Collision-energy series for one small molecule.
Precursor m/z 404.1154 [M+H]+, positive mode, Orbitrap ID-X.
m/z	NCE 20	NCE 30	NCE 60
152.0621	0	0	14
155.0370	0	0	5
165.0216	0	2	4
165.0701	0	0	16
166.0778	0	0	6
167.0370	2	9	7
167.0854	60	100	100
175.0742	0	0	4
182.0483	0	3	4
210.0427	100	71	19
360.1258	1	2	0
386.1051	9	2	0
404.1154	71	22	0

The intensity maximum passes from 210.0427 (C9H9ClN3O+) at low energy to 167.0854 (C13H11+) at high energy.
Formula: C23H18ClN3O2
Smiles: Cc1nc2ccc(Cl)cn2c(=O)c1NC(=O)C(c1ccccc1)c1ccccc1
